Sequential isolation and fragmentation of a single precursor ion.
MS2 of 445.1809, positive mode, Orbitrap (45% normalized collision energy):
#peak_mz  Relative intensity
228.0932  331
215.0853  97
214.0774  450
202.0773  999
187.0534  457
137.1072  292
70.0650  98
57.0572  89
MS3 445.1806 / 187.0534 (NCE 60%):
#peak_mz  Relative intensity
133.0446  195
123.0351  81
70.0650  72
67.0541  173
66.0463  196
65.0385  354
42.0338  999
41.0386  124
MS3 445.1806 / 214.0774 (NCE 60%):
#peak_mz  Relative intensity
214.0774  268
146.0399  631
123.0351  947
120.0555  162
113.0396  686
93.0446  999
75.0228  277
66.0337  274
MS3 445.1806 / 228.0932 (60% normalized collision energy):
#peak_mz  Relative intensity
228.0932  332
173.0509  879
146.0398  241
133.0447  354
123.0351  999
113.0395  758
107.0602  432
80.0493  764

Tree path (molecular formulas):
C21H26FN6O2S+, minus C14H15FN4 gives C7H11N2O2S+
C21H26FN6O2S+, minus C9H17N3O2S gives C12H9FN3+
C21H26FN6O2S+, minus C8H15N3O2S gives C13H11FN3+
ADDUCT	[M+H]+
FORMULA	C21H25FN6O2S
SMILES	C(C)n1nc(C)c(S(=O)(=O)N(C)C2CN(c3ccc(-c4ccc(F)cc4)nn3)C2)c1C
